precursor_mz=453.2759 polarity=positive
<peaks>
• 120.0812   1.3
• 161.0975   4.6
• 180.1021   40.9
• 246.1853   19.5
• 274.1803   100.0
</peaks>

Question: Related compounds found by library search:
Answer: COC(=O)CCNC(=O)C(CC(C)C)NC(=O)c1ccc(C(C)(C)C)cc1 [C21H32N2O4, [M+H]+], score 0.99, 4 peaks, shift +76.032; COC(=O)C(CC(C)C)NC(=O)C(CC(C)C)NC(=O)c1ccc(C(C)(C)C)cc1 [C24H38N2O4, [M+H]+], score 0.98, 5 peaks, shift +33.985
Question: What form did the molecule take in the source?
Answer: [M+H]+
Question: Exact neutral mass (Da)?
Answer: 452.2675
Question: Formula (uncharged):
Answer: C27H36N2O4
Question: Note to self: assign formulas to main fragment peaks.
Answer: 274.1803 C17H24NO2+; 246.1853 C16H24NO+; 180.1021 C10H14NO2+
Question: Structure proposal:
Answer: COC(=O)C(Cc1ccccc1)NC(=O)C(CC(C)C)NC(=O)c1ccc(C(C)(C)C)cc1
Question: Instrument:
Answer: Orbitrap ID-X
Question: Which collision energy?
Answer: NCE 15%
